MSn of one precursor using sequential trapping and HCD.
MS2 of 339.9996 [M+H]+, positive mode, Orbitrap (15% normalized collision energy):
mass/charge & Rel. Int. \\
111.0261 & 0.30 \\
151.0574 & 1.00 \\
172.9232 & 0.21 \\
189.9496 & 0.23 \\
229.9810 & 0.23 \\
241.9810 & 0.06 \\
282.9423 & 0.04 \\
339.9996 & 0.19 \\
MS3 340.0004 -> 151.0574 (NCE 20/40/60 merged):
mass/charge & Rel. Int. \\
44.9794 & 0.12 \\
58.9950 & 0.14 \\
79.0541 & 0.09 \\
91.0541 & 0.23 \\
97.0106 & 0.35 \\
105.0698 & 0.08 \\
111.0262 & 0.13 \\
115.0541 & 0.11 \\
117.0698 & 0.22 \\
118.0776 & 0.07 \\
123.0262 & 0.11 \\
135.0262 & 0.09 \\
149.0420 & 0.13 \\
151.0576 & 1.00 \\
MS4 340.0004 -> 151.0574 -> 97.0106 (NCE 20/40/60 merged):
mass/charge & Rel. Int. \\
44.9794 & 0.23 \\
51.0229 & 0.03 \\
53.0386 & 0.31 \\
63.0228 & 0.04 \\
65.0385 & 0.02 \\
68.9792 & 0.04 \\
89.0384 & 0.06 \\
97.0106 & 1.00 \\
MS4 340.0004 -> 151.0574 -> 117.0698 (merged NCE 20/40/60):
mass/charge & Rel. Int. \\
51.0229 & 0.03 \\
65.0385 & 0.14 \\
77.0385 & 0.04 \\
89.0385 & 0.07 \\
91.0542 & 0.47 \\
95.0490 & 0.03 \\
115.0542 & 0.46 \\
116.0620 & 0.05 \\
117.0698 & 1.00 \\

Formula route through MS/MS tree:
C14H15BrNO2S+ -(C5H4BrNO2)-> C9H11S+ -(C4H6)-> C5H5S+
C14H15BrNO2S+ -(C5H4BrNO2)-> C9H11S+ -(H2S)-> C9H9+
1. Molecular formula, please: C14H14BrNO2S
2. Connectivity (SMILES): O=C(c1ccc(Br)o1)N(CCc1cccs1)C1CC1
